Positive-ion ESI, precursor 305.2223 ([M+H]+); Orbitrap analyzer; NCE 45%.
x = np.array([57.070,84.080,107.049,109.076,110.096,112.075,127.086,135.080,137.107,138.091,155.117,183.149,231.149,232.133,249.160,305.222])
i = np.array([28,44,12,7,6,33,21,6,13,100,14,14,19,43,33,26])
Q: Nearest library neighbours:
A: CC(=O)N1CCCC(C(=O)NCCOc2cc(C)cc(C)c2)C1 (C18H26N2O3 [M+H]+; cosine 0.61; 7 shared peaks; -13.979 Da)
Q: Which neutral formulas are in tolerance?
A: C18H28N2O2 (-0.2 ppm), C11H28N8S (-2.4 ppm), C13H29ClN6 (+2.6 ppm), C15H29FN2O3 (-3.9 ppm), C11H25FN8O (+4.9 ppm)
Q: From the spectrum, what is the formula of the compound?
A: C18H28N2O2
Q: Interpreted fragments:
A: 249.160 C14H21N2O2+; 232.133 C14H18NO2+; 231.149 C14H19N2O+; 138.091 C8H12NO+; 127.086 C6H11N2O+; 112.075 C6H10NO+; 84.080 C5H10N+; 57.070 C4H9+
Q: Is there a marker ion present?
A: 57.070 = butyl cation
Q: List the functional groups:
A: amide, tertiary amine, benzene ring, pyrrolidine
Q: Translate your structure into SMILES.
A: CC(C)(C)NC(=O)C1CCN(CCCOc2ccccc2)C1
